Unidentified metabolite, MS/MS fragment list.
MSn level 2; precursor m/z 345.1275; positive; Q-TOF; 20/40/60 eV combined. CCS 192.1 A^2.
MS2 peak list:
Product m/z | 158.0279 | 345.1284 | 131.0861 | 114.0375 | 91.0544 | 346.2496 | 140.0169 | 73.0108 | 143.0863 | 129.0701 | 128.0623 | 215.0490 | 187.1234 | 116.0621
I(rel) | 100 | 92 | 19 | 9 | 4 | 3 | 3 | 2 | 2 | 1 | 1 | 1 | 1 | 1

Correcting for [M+H]+, the parent compound comes out at 345.1275 - 1.0073 = 344.1202 Da.
10 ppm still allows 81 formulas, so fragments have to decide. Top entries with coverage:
C15H21FN2O4S -1.1 ppm, 98%
C18H20N2O3S +2.2 ppm, 98%
C13H21ClN6OS +4.7 ppm, 98%
C16H17FN6S -5.0 ppm, 98%
Fragment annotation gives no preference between C18H20N2O3S and C16H17FN6S; C18H20N2O3S is the formula (+2.2 ppm, RDBE 10).
Fragments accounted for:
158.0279 C6H8NO2S+, loss of C12H13NO
131.0861 C10H11+, loss of C8H10N2O3S
114.0375 C5H8NS+, loss of C13H13NO3
91.0544 C7H7+, loss of C11H14N2O3S; benzyl/tropylium
Pretty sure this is Cc1nc(C)c(C(=O)OCC(=O)NC2CCCc3ccccc32)s1 - formula checks out as C18H20N2O3S.
